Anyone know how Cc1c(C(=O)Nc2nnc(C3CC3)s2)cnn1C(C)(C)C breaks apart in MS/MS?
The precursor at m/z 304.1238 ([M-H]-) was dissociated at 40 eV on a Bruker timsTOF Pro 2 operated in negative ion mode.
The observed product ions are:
Dominant (>30%): [149.0470, 205.1095]
Intermediate (5-30%): [81.0465 [C4H5N2-], 140.0281 [C5H6N3S-], 248.0617 [C10H10N5OS-]]
Minor (<5%): [106.0401 [C5H4N3-], 121.0770 [C7H9N2-], 304.1263 [C14H18N5OS-]]
